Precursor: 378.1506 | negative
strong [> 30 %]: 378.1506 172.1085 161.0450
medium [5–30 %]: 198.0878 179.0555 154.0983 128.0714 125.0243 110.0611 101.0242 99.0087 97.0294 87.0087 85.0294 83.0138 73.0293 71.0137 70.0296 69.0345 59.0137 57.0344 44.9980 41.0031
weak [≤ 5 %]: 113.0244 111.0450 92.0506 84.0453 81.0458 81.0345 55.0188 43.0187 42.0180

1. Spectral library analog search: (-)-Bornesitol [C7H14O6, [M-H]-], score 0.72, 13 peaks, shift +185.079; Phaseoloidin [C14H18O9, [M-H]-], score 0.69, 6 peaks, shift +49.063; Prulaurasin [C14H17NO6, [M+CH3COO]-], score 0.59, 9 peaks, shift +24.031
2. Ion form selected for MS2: [M-H]-
3. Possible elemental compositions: C17H23FN5O2P (+1.4 ppm), C13H28F2NO7P (+1.9 ppm), C16H19F2N7O2 (+2.8 ppm), C14H25N3O9 (-3.2 ppm), C16H27F2N3OS2 (+4.0 ppm); 41 CHNOPSFCl formulas within 5 ppm
4. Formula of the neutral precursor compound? C14H25N3O9
5. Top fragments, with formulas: 172.1085 C7H14N3O2-, 161.0450 C6H9O5-, 154.0983 C7H12N3O-, 110.0611 C6H8NO-, 101.0242 C4H5O3-, 85.0294 C4H5O2-, 73.0293 C3H5O2-, 59.0137 C2H3O2-
6. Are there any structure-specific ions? 59.0137 = acetate or sugar cross-ring ion
7. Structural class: Carbohydrates and carbohydrate conjugates
8. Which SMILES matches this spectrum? C1C(N)C(OC2C(O)C(O)C(O)C(O)C2O)OC(C)C1N=C(N)C(=O)O
9. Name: Kasuminl
10. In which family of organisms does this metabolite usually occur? Streptomycetaceae
11. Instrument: Orbitrap ID-X
12. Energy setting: stepped or merged NCE 20/30/60
